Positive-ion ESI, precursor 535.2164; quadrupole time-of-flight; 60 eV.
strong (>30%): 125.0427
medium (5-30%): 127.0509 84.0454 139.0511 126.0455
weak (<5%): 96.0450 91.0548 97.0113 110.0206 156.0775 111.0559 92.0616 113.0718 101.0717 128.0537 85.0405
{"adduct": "[2M+H]+", "formula": "C12H17N3O2S", "fragments": "139.0511 C6H7N2O2+; 127.0509 C5H7N2O2+; 125.0427 C7H9S+; 96.0450 C5H6NO+; 84.0454 C4H6NO+", "smiles": "CCc1ccc(CNC(=O)NC2CNC(=O)C2)s1"}
